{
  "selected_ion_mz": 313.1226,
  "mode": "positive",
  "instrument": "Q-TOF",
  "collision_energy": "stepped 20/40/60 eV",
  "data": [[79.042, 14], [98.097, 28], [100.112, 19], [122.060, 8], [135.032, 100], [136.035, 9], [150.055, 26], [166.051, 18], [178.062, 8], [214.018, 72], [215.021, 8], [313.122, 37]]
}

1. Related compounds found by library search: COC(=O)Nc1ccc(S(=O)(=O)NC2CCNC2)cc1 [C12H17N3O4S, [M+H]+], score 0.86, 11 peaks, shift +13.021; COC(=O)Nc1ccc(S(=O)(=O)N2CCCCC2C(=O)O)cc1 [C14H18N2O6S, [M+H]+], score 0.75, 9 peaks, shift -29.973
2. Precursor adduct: [M+H]+
3. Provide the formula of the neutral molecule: C14H20N2O4S
4. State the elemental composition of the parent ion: C14H21N2O4S+
5. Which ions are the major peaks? 214.018 C8H8NO4S+, 150.055 C8H8NO2+, 135.032 C7H5NO2+, 122.060 C7H8NO+, 100.112 C6H14N+, 98.097 C6H12N+
6. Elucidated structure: C(=O)(Nc1ccc(S(=O)(=O)N2CCC(C)CC2)cc1)OC
